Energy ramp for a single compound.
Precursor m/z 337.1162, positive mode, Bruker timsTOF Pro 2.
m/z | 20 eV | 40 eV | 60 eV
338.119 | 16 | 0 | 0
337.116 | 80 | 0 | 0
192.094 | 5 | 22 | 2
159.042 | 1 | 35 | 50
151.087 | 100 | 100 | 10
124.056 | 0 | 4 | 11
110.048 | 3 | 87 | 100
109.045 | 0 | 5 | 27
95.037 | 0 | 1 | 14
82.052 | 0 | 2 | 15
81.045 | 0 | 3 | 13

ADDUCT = [M+H]+
FRAGMENTS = 159.042 C8H6F3+; 110.048 C5H6N2O+; 109.045 C7H6F+; 95.037 C5H5NO+; 82.052 C4H6N2+; 81.045 C4H5N2+
FORMULA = C17H15F3N2O2
SMILES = CC1CN(C(=O)Cc2cccc(C(F)(F)F)c2)c2cccnc2O1
